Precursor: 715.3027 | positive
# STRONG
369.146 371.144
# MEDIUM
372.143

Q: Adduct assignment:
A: [2M+Na]+
Q: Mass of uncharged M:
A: 346.1560
Q: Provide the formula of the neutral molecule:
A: C18H23ClN4O
Q: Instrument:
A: Bruker timsTOF Pro 2
Q: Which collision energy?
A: stepped 20/40/60 eV
Q: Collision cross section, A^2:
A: 285.1
